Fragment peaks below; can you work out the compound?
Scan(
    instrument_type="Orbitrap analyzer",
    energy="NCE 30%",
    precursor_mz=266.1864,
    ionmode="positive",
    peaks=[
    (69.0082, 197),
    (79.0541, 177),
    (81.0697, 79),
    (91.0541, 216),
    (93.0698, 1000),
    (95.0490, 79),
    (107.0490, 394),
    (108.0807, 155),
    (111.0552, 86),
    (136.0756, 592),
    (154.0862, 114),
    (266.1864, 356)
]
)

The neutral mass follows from [M+H]+ as 266.1864 - 1.0073 = 265.1791 Da.
Of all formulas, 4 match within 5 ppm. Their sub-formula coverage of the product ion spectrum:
C14H23N3O2 +0.4 ppm, 100%
C7H23N9S -2.2 ppm, 3%
C9H24ClN7 +3.6 ppm, 0%
C11H24FN3O3 -3.9 ppm, 0%
The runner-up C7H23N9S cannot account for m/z 136.0756, which C14H23N3O2 explains as C8H10NO+.
Fragment-based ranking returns C14H23N3O2; error = +0.4 ppm, RDBE = 5.
Observed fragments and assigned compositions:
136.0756 C8H10NO+, loss of C6H14N2O
111.0552 C5H7N2O+, loss of C9H17NO
108.0807 C7H10N+, loss of C7H14N2O2
107.0490 C7H7O+, loss of C7H17N3O
93.0698 C7H9+, loss of C7H15N3O2
91.0541 C7H7+, loss of C7H17N3O2
81.0697 C6H9+, loss of C8H15N3O2
79.0541 C6H7+, loss of C8H17N3O2
69.0082 C2HN2O+, loss of C12H23NO
The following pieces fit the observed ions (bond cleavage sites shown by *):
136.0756 *COC1CC2(CCN(*)C2)C1
111.0552 *c1nc(C(C)C)no1
108.0807 *C1CC2(CCN(*)C2)C1
69.0082 *c1noc(*)n1
Formula C14H23N3O2 - structure n1oc(N2CCC3(CC(OCC)C3)C2)nc1C(C)C.
